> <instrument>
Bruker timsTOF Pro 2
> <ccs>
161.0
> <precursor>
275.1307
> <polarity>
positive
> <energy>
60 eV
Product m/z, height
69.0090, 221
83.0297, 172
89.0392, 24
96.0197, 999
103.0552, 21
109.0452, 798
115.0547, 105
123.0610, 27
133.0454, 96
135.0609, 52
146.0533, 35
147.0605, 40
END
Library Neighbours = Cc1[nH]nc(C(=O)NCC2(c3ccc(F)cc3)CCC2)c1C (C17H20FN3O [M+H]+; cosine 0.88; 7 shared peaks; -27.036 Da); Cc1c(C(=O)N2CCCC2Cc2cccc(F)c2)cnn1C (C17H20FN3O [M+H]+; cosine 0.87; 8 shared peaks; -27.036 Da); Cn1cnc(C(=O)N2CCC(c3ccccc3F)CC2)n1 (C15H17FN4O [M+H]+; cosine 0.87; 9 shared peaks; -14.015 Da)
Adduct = [M+H]+
Candidate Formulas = C6H17ClF2N8 (+0.5 ppm), C14H15FN4O (+1.6 ppm), C11H16F2N4O2 (-2.6 ppm), C14H18N4S (-6.5 ppm), C10H21ClF2N2O2 (-9.3 ppm); 21 CHNOPSFCl formulas within 10 ppm
Formula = C14H15FN4O
Fragments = 115.0547 C9H7+, 109.0452 C7H6F+, 96.0197 C3H2N3O+
Smiles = O=C(c1nc[nH]n1)N1CCC(Cc2ccc(F)cc2)C1
Name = 3-{3-[(4-fluorophenyl)methyl]pyrrolidine-1-carbonyl}-1H-1,2,4-triazole
